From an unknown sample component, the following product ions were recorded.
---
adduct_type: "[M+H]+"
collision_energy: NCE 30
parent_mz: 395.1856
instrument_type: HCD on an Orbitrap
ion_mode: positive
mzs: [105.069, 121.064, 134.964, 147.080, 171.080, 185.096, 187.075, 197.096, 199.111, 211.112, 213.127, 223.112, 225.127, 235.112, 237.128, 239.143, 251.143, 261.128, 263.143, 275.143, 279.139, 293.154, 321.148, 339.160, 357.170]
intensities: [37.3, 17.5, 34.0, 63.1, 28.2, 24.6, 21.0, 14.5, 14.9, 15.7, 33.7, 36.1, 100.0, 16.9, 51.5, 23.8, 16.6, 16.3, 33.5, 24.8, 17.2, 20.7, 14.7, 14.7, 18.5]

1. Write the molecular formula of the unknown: C21H27FO6
2. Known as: triamcinolone
3. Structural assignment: CC12C=CC(=O)C=C1CCC1C3CC(O)C(O)(C(=O)CO)C3(C)CC(O)C12F
